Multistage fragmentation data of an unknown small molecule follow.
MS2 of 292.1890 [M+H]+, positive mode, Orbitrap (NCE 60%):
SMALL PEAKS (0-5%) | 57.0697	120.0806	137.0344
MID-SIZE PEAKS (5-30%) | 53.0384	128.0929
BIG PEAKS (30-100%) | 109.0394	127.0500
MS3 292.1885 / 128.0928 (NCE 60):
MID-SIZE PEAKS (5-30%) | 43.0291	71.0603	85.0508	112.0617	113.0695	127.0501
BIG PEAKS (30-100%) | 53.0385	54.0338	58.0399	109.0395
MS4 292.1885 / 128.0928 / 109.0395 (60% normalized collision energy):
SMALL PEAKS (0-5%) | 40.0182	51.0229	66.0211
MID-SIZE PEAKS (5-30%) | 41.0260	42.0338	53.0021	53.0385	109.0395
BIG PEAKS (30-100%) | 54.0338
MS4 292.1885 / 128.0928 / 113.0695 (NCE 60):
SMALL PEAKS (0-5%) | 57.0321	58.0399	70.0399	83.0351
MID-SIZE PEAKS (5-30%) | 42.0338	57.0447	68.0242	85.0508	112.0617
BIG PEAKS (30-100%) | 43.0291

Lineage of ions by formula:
C13H22N7O+, minus C9H12N2O gives C4H10N5+, minus CH3 gives C3H7N5+
formula	C13H21N7O
name	1-tert-butyl-N-[3-(dimethylamino)-1H-1,2,4-triazol-5-yl]-5-methyl-1H-pyrazole-3-carboxamide
smiles	Cc1cc(C(=O)Nc2nc(N(C)C)n[nH]2)nn1C(C)(C)C
